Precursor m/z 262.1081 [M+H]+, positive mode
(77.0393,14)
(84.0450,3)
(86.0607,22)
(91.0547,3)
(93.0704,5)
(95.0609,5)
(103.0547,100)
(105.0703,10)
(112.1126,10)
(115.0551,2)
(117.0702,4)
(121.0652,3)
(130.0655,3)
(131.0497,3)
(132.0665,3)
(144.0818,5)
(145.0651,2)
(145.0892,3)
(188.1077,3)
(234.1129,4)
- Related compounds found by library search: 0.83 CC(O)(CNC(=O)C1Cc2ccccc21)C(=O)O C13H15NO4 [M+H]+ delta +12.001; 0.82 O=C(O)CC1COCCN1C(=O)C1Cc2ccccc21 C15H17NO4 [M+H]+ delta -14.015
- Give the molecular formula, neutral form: C14H15NO4
- Annotate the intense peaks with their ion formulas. 144.0818 C10H10N+; 105.0703 C8H9+; 103.0547 C8H7+; 86.0607 C4H8NO+; 77.0393 C6H5+
- Determine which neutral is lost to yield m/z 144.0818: C4H6O4
- Contained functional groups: carboxylic acid, amide, benzene ring, morpholine
- Structure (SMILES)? O=C(O)C1COCCN1C(=O)C1Cc2ccccc21
- MS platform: Bruker timsTOF Pro 2
- Collision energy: 40 eV
- Collision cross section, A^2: 156.6
